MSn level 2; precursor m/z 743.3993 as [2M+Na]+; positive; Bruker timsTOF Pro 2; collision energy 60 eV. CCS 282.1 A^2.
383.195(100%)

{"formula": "C20H28N2O4"}
